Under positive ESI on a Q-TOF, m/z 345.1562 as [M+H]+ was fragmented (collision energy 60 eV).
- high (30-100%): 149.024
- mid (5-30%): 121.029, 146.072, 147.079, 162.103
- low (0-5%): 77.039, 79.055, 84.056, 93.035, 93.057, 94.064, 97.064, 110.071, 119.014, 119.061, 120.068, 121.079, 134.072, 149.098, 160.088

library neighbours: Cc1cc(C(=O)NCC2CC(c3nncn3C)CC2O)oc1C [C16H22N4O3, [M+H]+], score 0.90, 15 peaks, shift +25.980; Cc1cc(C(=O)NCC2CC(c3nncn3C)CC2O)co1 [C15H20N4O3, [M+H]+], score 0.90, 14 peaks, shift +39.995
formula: C17H20N4O4
precursor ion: C17H21N4O4+
fragments: 162.103 C9H12N3+; 149.024 C8H5O3+; 121.029 C7H5O2+
diagnostic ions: 77.039 = phenyl
smiles: Cn1cnnc1C1CC(O)C(CNC(=O)c2cccc3c2OCO3)C1
